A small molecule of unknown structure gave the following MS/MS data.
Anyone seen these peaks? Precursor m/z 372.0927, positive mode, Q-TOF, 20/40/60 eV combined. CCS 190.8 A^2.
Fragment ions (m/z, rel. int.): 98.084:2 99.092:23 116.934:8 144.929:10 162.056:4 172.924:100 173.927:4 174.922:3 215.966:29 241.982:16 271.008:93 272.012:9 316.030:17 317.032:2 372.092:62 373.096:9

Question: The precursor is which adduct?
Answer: [M+H]+
Question: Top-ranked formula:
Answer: C15H22BrN3O3
Question: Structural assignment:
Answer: O=C(c1coc(Br)c1)N1CCN(CC(=O)NC(C)(C)C)CC1
